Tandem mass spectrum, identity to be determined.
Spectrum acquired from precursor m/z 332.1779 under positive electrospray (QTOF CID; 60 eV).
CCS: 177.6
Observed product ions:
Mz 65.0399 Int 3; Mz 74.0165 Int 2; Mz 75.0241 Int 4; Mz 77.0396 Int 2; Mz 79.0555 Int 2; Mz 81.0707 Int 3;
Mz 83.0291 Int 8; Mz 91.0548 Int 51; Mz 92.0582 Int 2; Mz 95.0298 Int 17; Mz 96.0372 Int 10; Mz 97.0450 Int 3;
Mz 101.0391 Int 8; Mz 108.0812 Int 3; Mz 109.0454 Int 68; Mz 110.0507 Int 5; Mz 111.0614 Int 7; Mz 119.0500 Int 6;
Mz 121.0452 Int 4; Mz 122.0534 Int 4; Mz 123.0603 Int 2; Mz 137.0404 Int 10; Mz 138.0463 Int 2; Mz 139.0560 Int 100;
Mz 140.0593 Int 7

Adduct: [M+H]+
Formula: C18H22FN3O2
Smiles: Cc1noc(C23CCCC2CN(Cc2cc(CO)ccc2F)C3)n1
